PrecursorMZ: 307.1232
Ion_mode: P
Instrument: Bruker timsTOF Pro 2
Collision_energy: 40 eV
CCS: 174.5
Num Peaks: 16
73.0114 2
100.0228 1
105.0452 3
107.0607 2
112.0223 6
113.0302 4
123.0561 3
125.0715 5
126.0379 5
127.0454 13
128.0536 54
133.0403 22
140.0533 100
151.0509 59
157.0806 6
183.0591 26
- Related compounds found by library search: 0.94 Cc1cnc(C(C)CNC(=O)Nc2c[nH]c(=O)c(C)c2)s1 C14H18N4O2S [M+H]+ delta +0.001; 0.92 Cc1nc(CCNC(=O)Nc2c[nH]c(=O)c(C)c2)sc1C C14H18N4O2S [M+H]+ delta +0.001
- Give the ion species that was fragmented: [M+H]+
- Anyone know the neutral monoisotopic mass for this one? 306.1150
- Best-fit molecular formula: C14H18N4O2S
- Interpreted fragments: 151.0509 C7H7N2O2+, 140.0533 C7H10NS+, 128.0536 C6H10NS+
- Resolved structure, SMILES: Cc1csc(C(C)CNC(=O)Nc2c[nH]c(=O)c(C)c2)n1
